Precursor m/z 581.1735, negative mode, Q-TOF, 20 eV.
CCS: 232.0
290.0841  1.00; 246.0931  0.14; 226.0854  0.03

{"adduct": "[2M-H]-", "formula": "C15H14FNO4", "fragments": "246.0931 C14H13FNO2-, 226.0854 C14H12NO2-", "name": "5-{[3-(3-fluorophenyl)propanamido]methyl}furan-2-carboxylic acid", "smiles": "O=C(CCc1cccc(F)c1)NCc1ccc(C(=O)O)o1"}
